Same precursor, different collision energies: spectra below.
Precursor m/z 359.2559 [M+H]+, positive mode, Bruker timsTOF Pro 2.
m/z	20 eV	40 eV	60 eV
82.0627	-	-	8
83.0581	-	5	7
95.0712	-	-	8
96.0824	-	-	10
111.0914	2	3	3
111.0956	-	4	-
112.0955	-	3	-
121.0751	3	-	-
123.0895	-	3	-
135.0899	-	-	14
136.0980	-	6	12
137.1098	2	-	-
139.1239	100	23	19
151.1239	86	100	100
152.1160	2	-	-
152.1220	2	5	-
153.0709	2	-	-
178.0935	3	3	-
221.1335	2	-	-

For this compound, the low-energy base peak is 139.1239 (C8H15N2+) and the high-energy base peak is 151.1239 (C9H15N2+).
Which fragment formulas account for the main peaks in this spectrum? 151.1239 C9H15N2+; 139.1239 C8H15N2+; 136.0980 C8H12N2+; 135.0899 C8H11N2+; 96.0824 C6H10N+. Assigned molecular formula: C19H30N6O. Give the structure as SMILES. C1(=O)CC(CNCc2c(CC)nn(C)c2CC)C(c2cnn(C)c2)N1C.
